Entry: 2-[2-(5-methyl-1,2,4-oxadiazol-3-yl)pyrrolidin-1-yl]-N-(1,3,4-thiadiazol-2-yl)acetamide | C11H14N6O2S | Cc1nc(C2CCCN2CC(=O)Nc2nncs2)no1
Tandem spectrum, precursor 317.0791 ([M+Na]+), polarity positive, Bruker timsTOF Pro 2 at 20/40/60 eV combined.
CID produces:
MZ:233.047; intensity:100
MZ:110.060; intensity:94
MZ:211.065; intensity:56
MZ:317.080; intensity:27
MZ:82.065; intensity:24
MZ:81.033; intensity:4
MZ:186.112; intensity:4
MZ:114.012; intensity:4
MZ:127.992; intensity:4
MZ:109.044; intensity:2
Collision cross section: 252.3
